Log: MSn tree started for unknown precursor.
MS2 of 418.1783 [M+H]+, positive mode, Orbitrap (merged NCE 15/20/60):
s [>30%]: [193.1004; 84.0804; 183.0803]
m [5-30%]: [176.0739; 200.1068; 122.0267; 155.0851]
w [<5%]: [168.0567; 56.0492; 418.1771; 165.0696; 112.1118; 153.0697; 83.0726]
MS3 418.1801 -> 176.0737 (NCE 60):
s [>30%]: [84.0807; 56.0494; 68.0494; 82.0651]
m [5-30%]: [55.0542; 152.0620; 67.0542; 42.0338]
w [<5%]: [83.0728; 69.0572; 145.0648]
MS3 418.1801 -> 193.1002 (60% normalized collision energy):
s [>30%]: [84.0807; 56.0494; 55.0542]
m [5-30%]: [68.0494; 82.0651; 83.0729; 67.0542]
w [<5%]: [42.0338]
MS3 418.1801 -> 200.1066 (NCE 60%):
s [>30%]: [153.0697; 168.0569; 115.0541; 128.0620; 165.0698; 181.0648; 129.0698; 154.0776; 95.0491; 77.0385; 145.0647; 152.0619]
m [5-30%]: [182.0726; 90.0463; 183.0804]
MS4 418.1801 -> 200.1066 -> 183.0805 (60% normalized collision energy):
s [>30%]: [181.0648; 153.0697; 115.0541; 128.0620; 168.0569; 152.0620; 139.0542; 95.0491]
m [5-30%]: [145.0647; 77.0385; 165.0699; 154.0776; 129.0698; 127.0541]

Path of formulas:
C21H28N3O4S+ -(C14H14N2O2)-> C7H14NO2S+
C21H28N3O4S+ -(C14H11NO2)-> C7H17N2O2S+
FORMULA	C21H27N3O4S
SMILES	C(NC(=O)NC1CCN(S(=O)(=O)CC)CC1)c1cccc(Oc2ccccc2)c1
